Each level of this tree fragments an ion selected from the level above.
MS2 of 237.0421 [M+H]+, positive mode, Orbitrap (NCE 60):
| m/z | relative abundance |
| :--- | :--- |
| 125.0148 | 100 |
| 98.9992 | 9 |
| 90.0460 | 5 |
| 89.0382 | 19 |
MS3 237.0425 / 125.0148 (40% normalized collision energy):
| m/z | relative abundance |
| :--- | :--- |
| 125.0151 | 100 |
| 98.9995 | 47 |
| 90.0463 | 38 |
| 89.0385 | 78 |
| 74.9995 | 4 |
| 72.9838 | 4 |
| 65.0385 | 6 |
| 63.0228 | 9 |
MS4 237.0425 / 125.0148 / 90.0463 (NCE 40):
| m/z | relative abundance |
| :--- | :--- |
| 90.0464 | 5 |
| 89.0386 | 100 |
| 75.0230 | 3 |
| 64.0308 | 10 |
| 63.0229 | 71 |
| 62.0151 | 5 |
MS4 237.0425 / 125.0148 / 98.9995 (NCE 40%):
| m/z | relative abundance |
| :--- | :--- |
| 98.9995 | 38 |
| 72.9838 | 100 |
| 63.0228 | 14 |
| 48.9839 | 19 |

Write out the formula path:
C11H10ClN2O2+, minus C4H4N2O2 gives C7H6Cl+, minus Cl gives C7H6+
C11H10ClN2O2+, minus C4H4N2O2 gives C7H6Cl+, minus C2H2 gives C5H4Cl+
Q: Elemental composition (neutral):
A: C11H9ClN2O2
Q: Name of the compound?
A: 1-(3-chlorobenzyl)-1H-pyrazole-4-carboxylic acid
Q: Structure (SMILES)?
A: O=C(O)c1cnn(Cc2cccc(Cl)c2)c1
